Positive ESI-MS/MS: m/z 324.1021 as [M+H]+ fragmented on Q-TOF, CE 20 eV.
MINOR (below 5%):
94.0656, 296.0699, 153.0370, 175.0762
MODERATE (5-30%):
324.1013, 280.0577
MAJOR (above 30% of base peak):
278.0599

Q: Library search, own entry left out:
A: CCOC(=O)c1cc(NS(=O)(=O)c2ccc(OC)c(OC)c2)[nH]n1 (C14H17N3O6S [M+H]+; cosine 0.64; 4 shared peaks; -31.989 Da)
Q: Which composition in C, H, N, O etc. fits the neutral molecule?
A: C14H17N3O4S
Q: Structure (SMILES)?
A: CCOC(=O)c1cc(NS(=O)(=O)c2cc(C)ccc2C)[nH]n1
